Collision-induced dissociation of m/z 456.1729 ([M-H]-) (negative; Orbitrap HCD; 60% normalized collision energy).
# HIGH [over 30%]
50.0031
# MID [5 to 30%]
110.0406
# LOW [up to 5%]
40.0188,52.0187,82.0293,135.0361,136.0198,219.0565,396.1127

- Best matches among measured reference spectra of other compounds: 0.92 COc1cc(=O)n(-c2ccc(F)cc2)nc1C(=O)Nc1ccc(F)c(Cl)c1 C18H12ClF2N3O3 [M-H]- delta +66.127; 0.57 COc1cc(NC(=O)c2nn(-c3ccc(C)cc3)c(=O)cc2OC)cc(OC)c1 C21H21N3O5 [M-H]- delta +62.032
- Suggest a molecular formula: C27H24FN3O3
- Annotate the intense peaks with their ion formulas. 52.0187 C3H2N-; 50.0031 C3N-
- Interpret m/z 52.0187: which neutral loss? C24H21FN2O3
- Resolved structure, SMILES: COc1cc(=O)n(-c2ccc(F)cc2)nc1C(=O)NCCC(c1ccccc1)c1ccccc1
